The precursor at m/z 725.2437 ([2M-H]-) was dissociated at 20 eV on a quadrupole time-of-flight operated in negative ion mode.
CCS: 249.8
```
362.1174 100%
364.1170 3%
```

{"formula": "C17H21N3O4S"}
